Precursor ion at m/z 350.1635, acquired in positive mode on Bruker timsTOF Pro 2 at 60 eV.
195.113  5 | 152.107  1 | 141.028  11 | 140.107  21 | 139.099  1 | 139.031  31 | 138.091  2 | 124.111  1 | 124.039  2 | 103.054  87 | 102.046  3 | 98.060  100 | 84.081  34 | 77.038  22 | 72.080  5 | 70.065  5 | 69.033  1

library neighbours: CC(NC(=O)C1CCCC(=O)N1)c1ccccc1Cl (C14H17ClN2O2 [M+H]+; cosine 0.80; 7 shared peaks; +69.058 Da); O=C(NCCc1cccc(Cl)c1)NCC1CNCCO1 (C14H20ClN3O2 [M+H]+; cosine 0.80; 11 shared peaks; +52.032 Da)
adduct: [M+H]+
formula: C18H24ClN3O2
fragments: 140.107 C8H14NO+, 139.031 C8H8Cl+, 103.054 C8H7+, 98.060 C5H8NO+, 84.081 C5H10N+, 77.038 C6H5+, 72.080 C4H10N+, 70.065 C4H8N+
diagnostic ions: 77.038 = phenyl; 70.065 = pyrrolinium (proline/pyrrolidine immonium)
smiles: CC(NC(=O)N1CCC(C(=O)N2CCCC2)C1)c1ccc(Cl)cc1
